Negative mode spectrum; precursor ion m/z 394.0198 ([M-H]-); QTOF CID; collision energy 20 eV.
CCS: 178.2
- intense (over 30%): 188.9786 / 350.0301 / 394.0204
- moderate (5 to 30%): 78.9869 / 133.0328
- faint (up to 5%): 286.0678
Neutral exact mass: 395.0264
Which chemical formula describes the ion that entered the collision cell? C14H17ClNO6S2-
Label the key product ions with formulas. 350.0301 C13H17ClNO4S2-, 188.9786 C7H6ClO2S-, 133.0328 C5H9O2S-, 78.9869 CH3O2S-
Suggest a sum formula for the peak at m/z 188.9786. C7H6ClO2S-
Neutral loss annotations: CO2 (carbon dioxide) to 350.0301
MolecularFormula: C14H18ClNO6S2
Calc. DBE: 6
Annotated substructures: carboxylic acid; sulfone; sulfonamide; benzene ring; pyrrolidine; aryl chloride
Structure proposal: Cc1c(Cl)cc(S(=O)(=O)N2CCC(CS(C)(=O)=O)C2)cc1C(=O)O
Chemical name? 3-chloro-5-{[3-(methanesulfonylmethyl)pyrrolidin-1-yl]sulfonyl}-2-methylbenzoic acid
